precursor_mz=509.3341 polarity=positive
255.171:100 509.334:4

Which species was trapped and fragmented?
[2M+H]+
Exact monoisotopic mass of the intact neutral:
254.1630
Molecular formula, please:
C13H22N2O3
Instrument:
Bruker timsTOF Pro 2
Energy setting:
20 eV
CCS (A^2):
225.4
